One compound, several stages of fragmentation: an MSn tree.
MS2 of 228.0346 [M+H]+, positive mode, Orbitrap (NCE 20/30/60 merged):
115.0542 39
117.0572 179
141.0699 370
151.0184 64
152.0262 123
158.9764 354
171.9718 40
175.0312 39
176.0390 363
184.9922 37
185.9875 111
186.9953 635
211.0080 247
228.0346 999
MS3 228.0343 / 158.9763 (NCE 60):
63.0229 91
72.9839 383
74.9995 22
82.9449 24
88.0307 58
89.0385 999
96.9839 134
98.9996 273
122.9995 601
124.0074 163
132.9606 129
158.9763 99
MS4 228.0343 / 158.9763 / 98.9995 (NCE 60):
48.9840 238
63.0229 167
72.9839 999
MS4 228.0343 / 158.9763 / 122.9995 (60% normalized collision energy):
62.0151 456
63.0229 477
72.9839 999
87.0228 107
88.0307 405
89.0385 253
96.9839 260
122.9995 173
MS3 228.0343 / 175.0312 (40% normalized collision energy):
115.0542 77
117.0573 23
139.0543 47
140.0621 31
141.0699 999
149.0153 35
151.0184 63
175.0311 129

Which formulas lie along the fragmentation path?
C11H12Cl2N+, minus C4H7N gives C7H5Cl2+, minus C2HCl gives C5H4Cl+
C11H12Cl2N+, minus C4H7N gives C7H5Cl2+, minus ClH gives C7H4Cl+
C11H12Cl2N+, minus ClH4N gives C11H8Cl+
Q: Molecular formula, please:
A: C11H11Cl2N
Q: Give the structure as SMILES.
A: Clc1ccc(C23CNCC2C3)cc1Cl
Q: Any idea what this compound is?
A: Amitifadine
